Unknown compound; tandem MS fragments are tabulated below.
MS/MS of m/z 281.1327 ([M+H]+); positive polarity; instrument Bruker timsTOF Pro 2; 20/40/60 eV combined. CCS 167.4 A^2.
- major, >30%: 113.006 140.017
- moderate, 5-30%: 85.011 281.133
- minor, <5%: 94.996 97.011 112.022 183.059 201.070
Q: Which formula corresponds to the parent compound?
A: C14H20N2O2S
Q: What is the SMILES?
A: NC(=O)c1csc(CN2CCOCC23CCCC3)c1
